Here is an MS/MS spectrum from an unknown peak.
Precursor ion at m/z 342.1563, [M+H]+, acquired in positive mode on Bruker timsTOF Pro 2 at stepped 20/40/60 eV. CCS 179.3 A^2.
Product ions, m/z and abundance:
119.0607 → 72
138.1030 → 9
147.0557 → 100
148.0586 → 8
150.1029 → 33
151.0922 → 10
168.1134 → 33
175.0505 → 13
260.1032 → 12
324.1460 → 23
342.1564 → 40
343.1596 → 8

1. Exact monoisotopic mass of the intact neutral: 341.1488
2. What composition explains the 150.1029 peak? C8H12N3+
3. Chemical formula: C17H19N5O3
4. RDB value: 11
5. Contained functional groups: amide, benzene ring, imidazole, pyrazole
6. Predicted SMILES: Cn1nccc1C1OCCC1NC(=O)Cn1c(=O)[nH]c2ccccc21
